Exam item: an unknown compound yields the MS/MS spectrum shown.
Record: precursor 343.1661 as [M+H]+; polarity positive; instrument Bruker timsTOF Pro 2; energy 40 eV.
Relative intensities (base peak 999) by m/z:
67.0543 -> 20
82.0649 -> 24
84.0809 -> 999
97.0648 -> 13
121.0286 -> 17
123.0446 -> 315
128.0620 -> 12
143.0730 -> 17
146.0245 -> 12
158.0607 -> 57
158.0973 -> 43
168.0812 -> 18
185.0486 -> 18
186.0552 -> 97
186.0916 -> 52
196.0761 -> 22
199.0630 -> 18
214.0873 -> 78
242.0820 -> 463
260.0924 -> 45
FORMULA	C19H22N2O4
SMILES	C(=O)(OC1CCNCC1)c1cccc(NC(=O)c2ccc(CC)o2)c1
NAME	piperidin-4-yl 3-(5-ethylfuran-2-amido)benzoate
